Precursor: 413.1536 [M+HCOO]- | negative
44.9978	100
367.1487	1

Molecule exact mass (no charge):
368.1548
Candidate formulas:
C18H22F2N2O4 (+1.7 ppm), C16H24F4N2OS (+2.3 ppm), C12H24N4O9 (+2.9 ppm), C17H27ClF2O4 (-3.2 ppm); 39 CHNOPSFCl formulas within 5 ppm
Top-ranked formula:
C18H22F2N2O4
SMILES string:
COc1ccc(C(=O)N2CCC(NC(=O)C3CC3)CC2)cc1OC(F)F
Which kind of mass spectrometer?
Orbitrap ID-X
Which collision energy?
NCE 15/20/60 merged
